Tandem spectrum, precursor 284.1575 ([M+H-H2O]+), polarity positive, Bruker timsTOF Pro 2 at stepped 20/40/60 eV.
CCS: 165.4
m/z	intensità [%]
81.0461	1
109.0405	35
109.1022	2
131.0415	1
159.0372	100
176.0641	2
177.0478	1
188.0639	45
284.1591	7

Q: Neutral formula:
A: C14H21F2N3O2
Q: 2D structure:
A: Cc1cc(C(=O)NCC2(O)CCCC2(C)C)nn1C(F)F
